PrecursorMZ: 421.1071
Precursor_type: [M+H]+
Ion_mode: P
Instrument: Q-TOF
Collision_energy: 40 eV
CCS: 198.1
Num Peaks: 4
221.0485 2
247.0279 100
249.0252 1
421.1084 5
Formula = C22H17ClN4O3
Groups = amide, benzene ring, pyridine, aryl chloride
Smiles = Cn1nc(CC(=O)Nc2ccc(Oc3ccncc3)c(Cl)c2)c2ccccc2c1=O
